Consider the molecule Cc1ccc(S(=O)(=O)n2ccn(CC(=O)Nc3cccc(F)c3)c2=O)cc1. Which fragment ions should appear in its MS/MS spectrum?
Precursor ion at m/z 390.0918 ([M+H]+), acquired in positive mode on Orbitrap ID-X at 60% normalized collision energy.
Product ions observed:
# tall [30-100%]
91.054 [C7H7+] / 109.064 / 119.060 / 139.021 [C7H7OS+]
# medium [5-30%]
65.038 / 69.044 [C3H5N2+] / 97.039 [C4H5N2O+] / 155.016 [C7H7O2S+]
# short [0-5%]
67.054 / 105.070 / 111.026 [C6H7S+] / 177.046
